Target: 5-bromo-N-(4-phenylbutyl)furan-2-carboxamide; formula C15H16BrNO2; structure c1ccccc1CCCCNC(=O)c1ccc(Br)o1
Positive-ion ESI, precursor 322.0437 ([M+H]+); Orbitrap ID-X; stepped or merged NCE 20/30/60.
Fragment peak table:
(91.0540, 999) C7H7+, (172.9233, 789) C5H2BrO2+, (322.0433, 701) C15H17BrNO2+, (189.9497, 289) C5H5BrNO2+, (121.0647, 80), (133.1011, 74) C10H13+, (116.9333, 50) C3H2Br+
